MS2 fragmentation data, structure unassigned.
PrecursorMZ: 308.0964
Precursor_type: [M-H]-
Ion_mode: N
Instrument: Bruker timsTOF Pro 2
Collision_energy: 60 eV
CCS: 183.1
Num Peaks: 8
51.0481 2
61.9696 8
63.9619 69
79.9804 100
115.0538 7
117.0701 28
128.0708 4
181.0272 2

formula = C15H19NO4S
smiles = O=C(O)C(CC1CC1)NS(=O)(=O)C1CC1c1ccccc1
